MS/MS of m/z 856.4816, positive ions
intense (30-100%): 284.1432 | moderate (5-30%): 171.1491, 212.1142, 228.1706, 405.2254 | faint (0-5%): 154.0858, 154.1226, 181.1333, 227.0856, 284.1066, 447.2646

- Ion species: [M+H]+
- Monoisotopic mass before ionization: 855.4749
- Which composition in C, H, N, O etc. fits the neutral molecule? C36H65N13O9S
- Structure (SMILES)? [N-]=[N+]=NCC(=O)NC(CCCN=C(N)N)C(=O)NCC(=O)NCCCCCC(=O)NCCCOCCOCCOCCCNC(=O)CCCCC1SCC2NC(=O)NC21
- Which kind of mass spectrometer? Orbitrap ID-X
- Collision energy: 30% (normalized)
